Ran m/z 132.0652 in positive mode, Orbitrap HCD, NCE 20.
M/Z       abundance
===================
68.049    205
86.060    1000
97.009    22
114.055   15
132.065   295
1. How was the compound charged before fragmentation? [M+H]+
2. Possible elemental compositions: C5H9NO3 (-2.4 ppm)
3. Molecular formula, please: C5H9NO3
4. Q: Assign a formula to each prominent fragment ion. 86.060 C4H8NO+; 68.049 C4H6N+
5. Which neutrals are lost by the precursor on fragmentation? CH2O2 (formic acid (or H2O + CO)) to 86.060
6. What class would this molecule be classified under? Carboxylic acids and derivatives / Amino acids, peptides, and analogues
7. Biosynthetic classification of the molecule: Amino acids and Peptides / Small peptides
8. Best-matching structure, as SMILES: O=C(O)C1CC(O)CN1
9. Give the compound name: L-Hydroxyproline
10. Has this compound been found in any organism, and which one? Vicia faba, Caenorhabditis elegans, Homo sapiens
